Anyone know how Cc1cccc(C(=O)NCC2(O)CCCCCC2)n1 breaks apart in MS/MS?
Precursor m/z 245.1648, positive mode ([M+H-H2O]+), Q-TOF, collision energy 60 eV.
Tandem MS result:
M/Z	Abundance [%]
65.039	25
67.054	12
77.039	8
79.054	15
80.062	2
81.069	8
92.050	100
105.070	2
Collision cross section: 165.3
